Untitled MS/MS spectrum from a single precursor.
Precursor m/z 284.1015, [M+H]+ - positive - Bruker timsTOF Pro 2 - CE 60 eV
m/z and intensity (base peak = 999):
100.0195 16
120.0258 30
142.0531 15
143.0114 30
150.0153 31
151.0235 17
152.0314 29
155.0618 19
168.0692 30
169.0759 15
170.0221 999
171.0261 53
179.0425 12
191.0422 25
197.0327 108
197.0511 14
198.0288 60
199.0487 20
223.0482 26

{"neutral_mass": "283.0932", "formula": "C13H12F3N3O", "rdbe": "8", "smiles": "N#Cc1ccc(N2CCC(C(N)=O)C2)cc1C(F)(F)F"}
